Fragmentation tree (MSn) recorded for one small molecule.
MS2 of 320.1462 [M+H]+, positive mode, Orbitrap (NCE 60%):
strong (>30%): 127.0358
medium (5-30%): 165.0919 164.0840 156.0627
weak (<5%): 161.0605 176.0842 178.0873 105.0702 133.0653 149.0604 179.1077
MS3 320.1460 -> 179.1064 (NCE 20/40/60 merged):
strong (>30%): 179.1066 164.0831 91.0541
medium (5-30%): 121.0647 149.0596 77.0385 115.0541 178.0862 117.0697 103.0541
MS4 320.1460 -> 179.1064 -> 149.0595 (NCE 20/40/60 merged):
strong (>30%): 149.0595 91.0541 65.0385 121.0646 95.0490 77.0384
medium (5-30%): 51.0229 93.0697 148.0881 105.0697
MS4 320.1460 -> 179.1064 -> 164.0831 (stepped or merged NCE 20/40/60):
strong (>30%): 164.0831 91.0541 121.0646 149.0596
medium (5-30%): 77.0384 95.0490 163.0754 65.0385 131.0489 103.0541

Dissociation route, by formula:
C18H20F2NO2+ -(C7H5F2N)-> C11H15O2+ -(C2H6)-> C9H9O2+
C18H20F2NO2+ -(C7H5F2N)-> C11H15O2+ -(CH3)-> C10H12O2+
1. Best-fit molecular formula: C18H19F2NO2
2. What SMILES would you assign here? COc1cc2c(cc1OC)CN(Cc1cc(F)cc(F)c1)CC2
